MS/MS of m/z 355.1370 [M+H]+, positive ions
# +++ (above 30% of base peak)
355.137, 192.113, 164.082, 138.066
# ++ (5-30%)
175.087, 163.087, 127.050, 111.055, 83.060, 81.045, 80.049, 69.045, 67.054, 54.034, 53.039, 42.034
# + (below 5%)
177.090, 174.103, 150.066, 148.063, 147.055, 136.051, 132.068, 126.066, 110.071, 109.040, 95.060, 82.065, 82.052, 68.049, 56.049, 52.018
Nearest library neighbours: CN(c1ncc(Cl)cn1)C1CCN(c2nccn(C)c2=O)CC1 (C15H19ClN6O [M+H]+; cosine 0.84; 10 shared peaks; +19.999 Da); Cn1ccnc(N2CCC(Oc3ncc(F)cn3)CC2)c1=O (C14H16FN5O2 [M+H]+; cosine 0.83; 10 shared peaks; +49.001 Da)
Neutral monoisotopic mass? 354.1304
Which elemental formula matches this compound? C16H17F3N4O2
Which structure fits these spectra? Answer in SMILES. Cn1ccnc(N2CCC(COc3cccc(C(F)(F)F)n3)C2)c1=O
Instrument: Orbitrap ID-X, MSn scans merged into one pseudo-MS2
Energy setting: NCE 20/40/45/60 merged
